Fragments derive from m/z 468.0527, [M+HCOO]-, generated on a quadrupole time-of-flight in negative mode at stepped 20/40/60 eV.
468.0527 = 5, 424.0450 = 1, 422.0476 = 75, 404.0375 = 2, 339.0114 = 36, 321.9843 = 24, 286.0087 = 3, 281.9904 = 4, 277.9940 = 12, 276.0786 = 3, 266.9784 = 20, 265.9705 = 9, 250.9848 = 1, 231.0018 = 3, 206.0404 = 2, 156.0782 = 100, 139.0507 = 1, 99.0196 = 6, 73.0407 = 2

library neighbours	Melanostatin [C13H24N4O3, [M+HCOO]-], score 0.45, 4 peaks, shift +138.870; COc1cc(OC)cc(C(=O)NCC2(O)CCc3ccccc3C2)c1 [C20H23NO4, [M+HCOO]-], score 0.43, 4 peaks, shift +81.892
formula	C19H16Cl2FN3O3
fragments	422.0476 C19H15Cl2FN3O3-, 339.0114 C15H10Cl2FN2O2-, 321.9843 C15H7Cl2FNO2-, 266.9784 C13H6Cl2FO-, 156.0782 C6H10N3O2-
neutral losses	CH2O2 (formic acid from the adduct) to 422.0476
rdbe	12
name	2-(4-{3',4'-dichloro-5-fluoro-[1,1'-biphenyl]-2-carbonyl}-2-oxopiperazin-1-yl)acetamide
smiles	NC(=O)CN1CCN(C(=O)c2ccc(F)cc2-c2ccc(Cl)c(Cl)c2)CC1=O
